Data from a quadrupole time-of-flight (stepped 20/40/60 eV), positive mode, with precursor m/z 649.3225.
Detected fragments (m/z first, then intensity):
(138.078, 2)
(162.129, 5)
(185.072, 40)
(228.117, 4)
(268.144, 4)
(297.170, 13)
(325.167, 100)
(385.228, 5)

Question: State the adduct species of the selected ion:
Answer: [2M+H]+
Question: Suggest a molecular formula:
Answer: C18H20N4O2
Question: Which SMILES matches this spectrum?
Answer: O=C1CN(C(=O)c2cnn(-c3ccccc3C)c2)CCN1C1CC1
